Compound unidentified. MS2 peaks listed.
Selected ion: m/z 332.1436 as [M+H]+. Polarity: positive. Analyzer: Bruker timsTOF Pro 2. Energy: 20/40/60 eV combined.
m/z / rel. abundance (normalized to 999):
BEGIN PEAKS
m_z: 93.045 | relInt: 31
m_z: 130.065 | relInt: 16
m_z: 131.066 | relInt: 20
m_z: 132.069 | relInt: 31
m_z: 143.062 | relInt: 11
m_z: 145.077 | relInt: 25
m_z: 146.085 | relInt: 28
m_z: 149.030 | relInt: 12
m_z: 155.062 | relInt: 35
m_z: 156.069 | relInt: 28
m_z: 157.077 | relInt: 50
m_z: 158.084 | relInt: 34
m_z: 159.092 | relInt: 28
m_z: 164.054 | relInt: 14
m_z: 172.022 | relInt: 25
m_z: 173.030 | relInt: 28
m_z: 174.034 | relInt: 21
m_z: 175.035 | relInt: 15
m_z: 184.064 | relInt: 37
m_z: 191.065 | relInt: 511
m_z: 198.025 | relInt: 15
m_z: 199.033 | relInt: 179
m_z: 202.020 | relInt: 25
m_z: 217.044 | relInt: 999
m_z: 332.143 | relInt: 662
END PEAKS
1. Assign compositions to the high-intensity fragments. 217.044 C11H9N2OS+, 199.033 C11H7N2S+, 191.065 C10H11N2S+, 184.064 C11H8N2O+, 93.045 C5H5N2+
2. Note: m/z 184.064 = C11H8N2O+
3. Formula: C17H21N3O2S
4. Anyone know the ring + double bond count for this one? 9
5. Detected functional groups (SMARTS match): urea; pyridine; thiophene
6. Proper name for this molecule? 3-[2-(5-methylthiophen-2-yl)pyridin-3-yl]-1-(oxepan-4-yl)urea
7. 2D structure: Cc1ccc(-c2ncccc2NC(=O)NC2CCCOCC2)s1
